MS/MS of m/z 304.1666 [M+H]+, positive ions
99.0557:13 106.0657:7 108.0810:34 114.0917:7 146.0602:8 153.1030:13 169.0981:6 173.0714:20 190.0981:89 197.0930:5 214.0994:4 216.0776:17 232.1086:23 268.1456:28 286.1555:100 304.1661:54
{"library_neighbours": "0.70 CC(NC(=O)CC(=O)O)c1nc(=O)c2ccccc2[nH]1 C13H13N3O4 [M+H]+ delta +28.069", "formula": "C16H21N3O3", "fragments": "286.1555 C16H20N3O2+, 268.1456 C16H18N3O+, 232.1086 C12H14N3O2+, 190.0981 C10H12N3O+, 108.0810 C7H10N+", "smiles": "Cc1ccc(NC(=O)Cc2noc(CC(O)C(C)C)n2)cc1", "instrument": "Bruker timsTOF Pro 2", "collision_energy": "20 eV", "ccs": "178.1"}
